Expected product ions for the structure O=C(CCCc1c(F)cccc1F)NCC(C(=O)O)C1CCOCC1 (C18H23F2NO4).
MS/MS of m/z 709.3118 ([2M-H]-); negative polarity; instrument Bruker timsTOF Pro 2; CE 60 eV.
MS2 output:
| m/z | rel. int. |
|---|---|
| 136.0567 | 9 |
| 143.0711 | 2 |
| 172.0984 | 28 |
| 178.0670 | 100 |
| 354.1522 | 75 |
CCS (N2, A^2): 256.0
